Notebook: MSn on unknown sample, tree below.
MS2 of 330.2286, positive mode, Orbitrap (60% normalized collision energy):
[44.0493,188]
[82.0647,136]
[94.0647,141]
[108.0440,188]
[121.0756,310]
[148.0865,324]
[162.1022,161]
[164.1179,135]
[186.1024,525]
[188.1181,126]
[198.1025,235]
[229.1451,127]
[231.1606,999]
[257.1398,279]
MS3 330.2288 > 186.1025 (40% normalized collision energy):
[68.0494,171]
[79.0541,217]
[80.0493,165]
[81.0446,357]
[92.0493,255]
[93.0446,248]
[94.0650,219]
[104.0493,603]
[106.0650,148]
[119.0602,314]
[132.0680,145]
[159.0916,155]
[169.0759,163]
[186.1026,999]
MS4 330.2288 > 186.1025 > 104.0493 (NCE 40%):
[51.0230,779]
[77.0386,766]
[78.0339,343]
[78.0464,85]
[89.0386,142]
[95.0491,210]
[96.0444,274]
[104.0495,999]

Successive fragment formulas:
C18H28N5O+ -(C7H16N2O)-> C11H12N3+ -(C4H6N2)-> C7H6N+
Adduct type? [M+H]+
What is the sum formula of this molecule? C18H27N5O
Resolved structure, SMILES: CC(C)(C)NC(=O)N1CC2CN(c3ccc(C4CC4)nn3)CC2C1
